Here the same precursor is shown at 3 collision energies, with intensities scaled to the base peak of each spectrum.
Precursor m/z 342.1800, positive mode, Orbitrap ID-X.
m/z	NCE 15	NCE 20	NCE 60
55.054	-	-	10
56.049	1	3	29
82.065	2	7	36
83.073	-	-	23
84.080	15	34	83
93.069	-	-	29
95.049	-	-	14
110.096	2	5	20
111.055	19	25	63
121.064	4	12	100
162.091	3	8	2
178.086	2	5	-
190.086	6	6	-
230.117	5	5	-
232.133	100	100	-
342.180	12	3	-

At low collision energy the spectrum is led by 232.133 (C14H18NO2+); at high energy, 121.064 (C8H9O+) takes over.
1. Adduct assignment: [M+H]+
2. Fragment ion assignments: 232.133 C14H18NO2+; 121.064 C8H9O+; 111.055 C5H7N2O+; 110.096 C7H12N+; 95.049 C6H7O+; 93.069 C7H9+; 84.080 C5H10N+; 83.073 C5H9N+
3. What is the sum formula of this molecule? C19H23N3O3
4. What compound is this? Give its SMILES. Cc1cnc(OC2CCN(C(=O)C(C)Oc3ccccc3)CC2)nc1
